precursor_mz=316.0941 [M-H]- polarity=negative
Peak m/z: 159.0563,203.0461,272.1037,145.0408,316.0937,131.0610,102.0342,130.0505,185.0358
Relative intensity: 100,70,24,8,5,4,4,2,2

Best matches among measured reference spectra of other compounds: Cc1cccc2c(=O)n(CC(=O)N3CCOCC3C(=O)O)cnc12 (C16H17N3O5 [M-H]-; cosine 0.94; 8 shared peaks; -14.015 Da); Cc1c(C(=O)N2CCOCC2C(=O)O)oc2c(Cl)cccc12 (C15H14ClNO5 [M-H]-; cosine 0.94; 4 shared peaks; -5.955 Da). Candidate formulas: C15H15N3O5 (+0.6 ppm), C10H16ClF4N5 (-5.2 ppm), C14H18F2NO3P (+6.7 ppm), C10H19Cl2F2N5 (+8.9 ppm), C9H13F2N9S (+9.8 ppm); 52 CHNOPSFCl formulas within 10 ppm. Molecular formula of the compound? C15H15N3O5. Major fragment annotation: 272.1037 C14H14N3O3-; 159.0563 C9H7N2O-; 145.0408 C8H5N2O-. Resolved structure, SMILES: O=C(Cn1cnc2ccccc2c1=O)N1CCOCC1C(=O)O. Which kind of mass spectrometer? Bruker timsTOF Pro 2. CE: stepped 20/40/60 eV. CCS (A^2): 251.9.
